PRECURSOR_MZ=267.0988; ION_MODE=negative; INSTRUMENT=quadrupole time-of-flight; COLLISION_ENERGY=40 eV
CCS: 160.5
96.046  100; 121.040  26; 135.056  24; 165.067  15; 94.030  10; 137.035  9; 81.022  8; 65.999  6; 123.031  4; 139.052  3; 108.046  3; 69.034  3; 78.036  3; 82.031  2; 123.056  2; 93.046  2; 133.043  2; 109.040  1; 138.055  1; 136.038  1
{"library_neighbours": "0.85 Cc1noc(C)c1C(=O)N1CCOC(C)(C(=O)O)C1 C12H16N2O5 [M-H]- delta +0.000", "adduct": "[M-H]-", "formula": "C12H16N2O5", "smiles": "Cc1noc(C)c1C(=O)N1CCOCC1CC(=O)O", "name": "2-[4-(3,5-dimethyl-1,2-oxazole-4-carbonyl)morpholin-3-yl]acetic acid"}
